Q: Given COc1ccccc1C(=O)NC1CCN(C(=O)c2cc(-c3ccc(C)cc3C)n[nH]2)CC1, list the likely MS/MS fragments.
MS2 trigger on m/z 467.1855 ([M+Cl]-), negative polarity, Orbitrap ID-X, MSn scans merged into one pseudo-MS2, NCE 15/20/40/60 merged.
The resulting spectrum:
30-100% at m/z 93.0343 [C6H5O-], 190.0869 [C11H12NO2-], 431.2082 [C25H27N4O3-].
5-30% at m/z 41.9983 [CNO-], 118.0298 [C7H4NO-], 136.0403 [C7H6NO2-], 202.0870 [C12H12NO2-].
0-5% at m/z 162.0560 [C9H8NO2-].
